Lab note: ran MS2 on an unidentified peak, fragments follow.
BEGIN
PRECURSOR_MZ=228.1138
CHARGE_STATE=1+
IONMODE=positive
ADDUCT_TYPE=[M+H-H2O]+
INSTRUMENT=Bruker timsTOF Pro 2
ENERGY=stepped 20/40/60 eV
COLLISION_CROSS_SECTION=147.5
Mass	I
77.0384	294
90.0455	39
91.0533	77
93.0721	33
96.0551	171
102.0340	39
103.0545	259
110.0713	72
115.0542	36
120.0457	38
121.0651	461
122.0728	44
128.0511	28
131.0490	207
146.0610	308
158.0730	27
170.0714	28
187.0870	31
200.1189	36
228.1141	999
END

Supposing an [M+H-H2O]+ ion, M works out to 228.1138 + 17.0033 = 245.1171 Da.
Only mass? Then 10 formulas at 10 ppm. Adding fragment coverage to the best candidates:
C5H17ClFN7O +1.5 ppm, 56%
C10H16FN3O3 -2.0 ppm, 72%
C13H15N3O2 +2.7 ppm, 99%
C11H20NO3P -4.0 ppm, 59%
C12H20ClNO2 -4.8 ppm, 45%
Going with C13H15N3O2 here - most fragments fit it, +2.7 ppm off, RDBE 8.
Fragment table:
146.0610 C9H8NO+, loss of C4H6N2
131.0490 C9H7O+, loss of C4H7N3
121.0651 C8H9O+, loss of C5H5N3
103.0545 C8H7+, loss of C5H7N3O
77.0384 C6H5+, loss of C7H9N3O; phenyl
Annotated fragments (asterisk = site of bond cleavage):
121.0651 *C(C)Oc1ccccc1
77.0384 *c1ccccc1
Matched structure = N-(1-methyl-1H-pyrazol-3-yl)-2-phenoxypropanamide, C13H15N3O2, CC(Oc1ccccc1)C(=O)Nc1ccn(C)n1
